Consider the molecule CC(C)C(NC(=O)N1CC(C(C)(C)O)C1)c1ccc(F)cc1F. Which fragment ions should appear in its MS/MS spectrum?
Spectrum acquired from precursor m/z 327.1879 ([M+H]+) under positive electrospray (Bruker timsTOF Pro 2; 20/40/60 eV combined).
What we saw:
98.0970   89; 101.0205   22; 116.1076   44; 127.0363   999; 141.0515   42; 169.0829   101; 241.1156   51; 309.1784   60; 327.1889   170
